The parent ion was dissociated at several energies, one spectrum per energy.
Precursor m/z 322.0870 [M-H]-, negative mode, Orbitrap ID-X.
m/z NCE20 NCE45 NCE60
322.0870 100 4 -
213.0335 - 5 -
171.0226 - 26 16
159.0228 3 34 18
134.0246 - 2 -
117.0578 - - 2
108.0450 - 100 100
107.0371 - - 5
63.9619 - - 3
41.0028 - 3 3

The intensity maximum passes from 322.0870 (C14H16N3O4S-) at low energy to 108.0450 (C6H6NO-) at high energy.
fragments	171.0226 C6H7N2O2S-; 159.0228 C5H7N2O2S-; 108.0450 C6H6NO-
formula	C14H17N3O4S
smiles	CC1=NS(=O)(=O)NC(C)=C1CCC(=O)Nc1ccc(O)cc1
